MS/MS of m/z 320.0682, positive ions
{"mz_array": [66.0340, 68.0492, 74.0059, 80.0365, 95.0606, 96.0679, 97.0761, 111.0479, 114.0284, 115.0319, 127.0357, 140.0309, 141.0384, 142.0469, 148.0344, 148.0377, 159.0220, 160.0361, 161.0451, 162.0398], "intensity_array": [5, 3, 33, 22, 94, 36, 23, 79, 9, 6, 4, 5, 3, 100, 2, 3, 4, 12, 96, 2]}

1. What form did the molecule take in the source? [M+H]+
2. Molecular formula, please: C12H12F3N3O2S
3. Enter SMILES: Cc1nc(S(=O)(=O)Nc2ccc(C(F)(F)F)cc2)cn1C
4. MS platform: Bruker timsTOF Pro 2
5. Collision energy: 60 eV
6. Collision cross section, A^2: 168.8
